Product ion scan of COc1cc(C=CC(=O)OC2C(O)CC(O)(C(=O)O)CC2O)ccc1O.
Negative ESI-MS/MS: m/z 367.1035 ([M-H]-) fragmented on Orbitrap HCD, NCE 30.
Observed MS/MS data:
S (over 30%): [173.045 [C7H9O5-]]
M (5 to 30%): [193.050 [C10H9O4-]]
W (up to 5%): [93.034 [C6H5O-]; 134.037 [C8H6O2-]; 137.024 [C7H5O3-]; 155.034 [C7H7O4-]]
